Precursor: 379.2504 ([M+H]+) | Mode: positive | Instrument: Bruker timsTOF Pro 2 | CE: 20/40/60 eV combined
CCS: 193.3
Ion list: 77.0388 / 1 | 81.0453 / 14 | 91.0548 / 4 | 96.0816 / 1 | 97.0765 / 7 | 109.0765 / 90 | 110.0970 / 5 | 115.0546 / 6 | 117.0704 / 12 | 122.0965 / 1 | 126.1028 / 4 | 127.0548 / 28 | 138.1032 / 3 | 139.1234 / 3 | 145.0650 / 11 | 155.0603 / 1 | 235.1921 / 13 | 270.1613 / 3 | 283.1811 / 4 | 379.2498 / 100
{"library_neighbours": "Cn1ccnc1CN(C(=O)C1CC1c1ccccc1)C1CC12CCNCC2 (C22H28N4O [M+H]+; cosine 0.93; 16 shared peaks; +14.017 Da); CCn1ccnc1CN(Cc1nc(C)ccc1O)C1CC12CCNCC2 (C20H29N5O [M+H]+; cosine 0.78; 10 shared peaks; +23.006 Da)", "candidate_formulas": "C20H31FN4O2 (+0.1 ppm), C17H32F2N4O3 (-3.0 ppm), C23H30N4O (+3.1 ppm), C19H35FO6 (+3.6 ppm); 29 CHNOPSFCl formulas within 10 ppm", "formula": "C23H30N4O", "fragments": "235.1921 C13H23N4+, 127.0548 C10H7+, 117.0704 C9H9+, 109.0765 C6H9N2+, 81.0453 C4H5N2+", "diagnostic_ions": "91.0548 = benzyl/tropylium", "smiles": "CCn1ccnc1CN(C(=O)C1CC1c1ccccc1)C1CC12CCNCC2"}
